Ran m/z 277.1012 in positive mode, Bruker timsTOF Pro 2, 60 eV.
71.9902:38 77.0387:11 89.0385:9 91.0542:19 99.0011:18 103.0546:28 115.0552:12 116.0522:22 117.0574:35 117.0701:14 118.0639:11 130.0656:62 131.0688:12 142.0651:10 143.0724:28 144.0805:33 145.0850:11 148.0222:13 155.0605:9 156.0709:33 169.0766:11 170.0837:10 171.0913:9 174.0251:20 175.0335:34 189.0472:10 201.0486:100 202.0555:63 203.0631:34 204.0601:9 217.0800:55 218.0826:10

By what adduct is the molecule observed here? [M+H]+
Exact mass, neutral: 276.0932
Predicted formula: C14H16N2O2S
Assign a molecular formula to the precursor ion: C14H17N2O2S+
Characteristic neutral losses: C2H4O2 (acetic acid) to 217.0800
Marker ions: 91.0542 = benzyl/tropylium; 77.0387 = phenyl
Give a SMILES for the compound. CC(C)c1ccc(-n2ccnc2SCC(=O)O)cc1
Library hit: 2-({1-[4-(propan-2-yl)phenyl]-1H-imidazol-2-yl}sulfanyl)acetic acid
